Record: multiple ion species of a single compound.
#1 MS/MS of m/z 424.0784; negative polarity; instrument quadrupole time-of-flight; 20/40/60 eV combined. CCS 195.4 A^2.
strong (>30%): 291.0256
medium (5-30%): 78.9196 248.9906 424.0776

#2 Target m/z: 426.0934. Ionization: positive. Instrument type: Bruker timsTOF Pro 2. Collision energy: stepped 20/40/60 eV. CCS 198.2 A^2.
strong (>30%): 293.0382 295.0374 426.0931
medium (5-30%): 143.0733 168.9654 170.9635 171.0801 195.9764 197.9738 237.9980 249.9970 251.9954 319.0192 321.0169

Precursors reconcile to 425.0857 from 424.0784 as [M-H]-; 425.0861 from 426.0934 as [M+H]+.
- What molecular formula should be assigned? C20H20BrN5O
- For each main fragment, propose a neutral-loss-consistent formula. from the [M-H]- precursor, 291.0256 C12H12BrN4-; 78.9196 Br-
- Molecule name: 3-[(3-bromophenyl)methyl]-N-(2-methylphenyl)-5H,6H,7H,8H-[1,2,4]triazolo[4,3-a]pyrazine-7-carboxamide
- Give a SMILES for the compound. Cc1ccccc1NC(=O)N1CCn2c(Cc3cccc(Br)c3)nnc2C1
